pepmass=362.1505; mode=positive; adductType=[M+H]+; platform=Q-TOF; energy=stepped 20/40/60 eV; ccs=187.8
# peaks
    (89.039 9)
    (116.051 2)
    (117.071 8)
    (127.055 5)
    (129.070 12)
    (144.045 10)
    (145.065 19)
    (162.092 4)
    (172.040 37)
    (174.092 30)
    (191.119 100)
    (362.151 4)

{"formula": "C21H19N3O3", "smiles": "c1(C2CN(C(=O)c3c[nH]c(=O)c4ccccc34)CC2C(N)=O)ccccc1"}
